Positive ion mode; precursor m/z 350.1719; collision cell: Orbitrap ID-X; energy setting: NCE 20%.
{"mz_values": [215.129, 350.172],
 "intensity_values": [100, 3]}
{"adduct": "[M+H]+", "formula": "C18H19N7O", "smiles": "c1cn2nc(OCC3CCN(c4ccn5nccc5n4)CC3)ccc2n1", "name": "4-({imidazo[1,2-b]pyridazin-6-yloxy}methyl)-1-{pyrazolo[1,5-a]pyrimidin-5-yl}piperidine"}
